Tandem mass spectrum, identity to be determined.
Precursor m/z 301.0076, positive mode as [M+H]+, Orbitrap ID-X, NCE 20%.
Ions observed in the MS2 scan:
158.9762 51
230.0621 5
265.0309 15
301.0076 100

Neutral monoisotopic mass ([M+H]+): 301.0076 - 1.0073 = 300.0003 Da
Filtering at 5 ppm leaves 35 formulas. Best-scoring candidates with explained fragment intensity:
C11H10Cl2N4S 0.0 ppm, 100%
C9H12Cl2FN2O2P +1.9 ppm, 93%
C8H8Cl2F2N4O2 +3.6 ppm, 72%
C9H8F4N2OS2 -3.6 ppm, 72%
C10H14Cl2O4S +4.5 ppm, 72%
The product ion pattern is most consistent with C11H10Cl2N4S (mass error 0.0 ppm, RDBE 8).
Explained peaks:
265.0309 C11H10ClN4S+, loss of hydrogen chloride (ClH)
230.0621 C11H10N4S+, loss of Cl2H
158.9762 C7H5Cl2+, loss of C4H6N4S
Each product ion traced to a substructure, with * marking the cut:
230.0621 *c1ccc(CSc2nc(N)cc(N)n2)cc1*
158.9762 *Cc1ccc(Cl)c(Cl)c1
Match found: C11H10Cl2N4S / Nc1cc(N)nc(SCc2ccc(Cl)c(Cl)c2)n1
